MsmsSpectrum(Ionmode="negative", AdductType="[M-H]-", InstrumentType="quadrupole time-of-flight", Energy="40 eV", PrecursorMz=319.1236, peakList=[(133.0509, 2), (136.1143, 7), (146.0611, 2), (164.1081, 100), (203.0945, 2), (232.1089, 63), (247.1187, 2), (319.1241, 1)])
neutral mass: 320.1307
precursor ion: C15H19N4O2S-
formula: C15H20N4O2S
groups: urea; piperidine; furan
smiles: CCc1nnc(NC(=O)N2CCC(C)CC2c2ccco2)s1
